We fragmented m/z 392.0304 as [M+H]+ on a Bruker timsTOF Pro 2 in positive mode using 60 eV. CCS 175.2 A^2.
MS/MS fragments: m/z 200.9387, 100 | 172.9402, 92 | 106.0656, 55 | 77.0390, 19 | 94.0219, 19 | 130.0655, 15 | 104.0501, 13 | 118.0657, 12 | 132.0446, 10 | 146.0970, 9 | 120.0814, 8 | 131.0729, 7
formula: C18H15BrFNO3
smiles: O=C(OCC1CC(=O)N(c2ccccc2)C1)c1cccc(F)c1Br
name: (5-oxo-1-phenylpyrrolidin-3-yl)methyl 2-bromo-3-fluorobenzoate
